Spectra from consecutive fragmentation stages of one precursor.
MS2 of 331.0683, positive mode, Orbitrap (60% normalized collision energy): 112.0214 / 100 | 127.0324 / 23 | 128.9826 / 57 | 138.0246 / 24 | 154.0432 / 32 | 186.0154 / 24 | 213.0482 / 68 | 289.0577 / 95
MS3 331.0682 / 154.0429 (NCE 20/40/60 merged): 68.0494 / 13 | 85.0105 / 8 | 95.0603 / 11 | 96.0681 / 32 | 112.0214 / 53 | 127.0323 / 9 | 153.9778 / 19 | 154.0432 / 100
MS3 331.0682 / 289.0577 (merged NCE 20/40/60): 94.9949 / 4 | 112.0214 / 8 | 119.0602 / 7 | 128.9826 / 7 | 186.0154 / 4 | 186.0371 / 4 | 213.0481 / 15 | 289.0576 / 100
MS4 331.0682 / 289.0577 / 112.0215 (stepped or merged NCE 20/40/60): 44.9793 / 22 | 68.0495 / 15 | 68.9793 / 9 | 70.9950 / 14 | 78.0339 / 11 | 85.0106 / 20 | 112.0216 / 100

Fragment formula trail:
C15H15N4OS2+, minus C2H2O gives C13H13N4S2+
Ion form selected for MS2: [M+H]+
Proposed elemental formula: C15H14N4OS2
Propose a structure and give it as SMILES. CC(=O)Nc1nc(C)c(-c2csc(Nc3ccccc3)n2)s1
